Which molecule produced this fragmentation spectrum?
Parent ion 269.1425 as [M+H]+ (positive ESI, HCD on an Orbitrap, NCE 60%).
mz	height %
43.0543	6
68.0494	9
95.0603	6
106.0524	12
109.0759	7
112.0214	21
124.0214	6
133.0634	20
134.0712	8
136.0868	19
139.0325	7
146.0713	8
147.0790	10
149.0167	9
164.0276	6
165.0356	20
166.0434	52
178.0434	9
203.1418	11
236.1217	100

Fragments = 166.0434 C7H8N3S+; 165.0356 C7H7N3S+; 133.0634 C7H7N3+
Formula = C12H20N4OS
Smiles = O=S1(=N)CCCc2ncnc(NCCC(C)C)c21
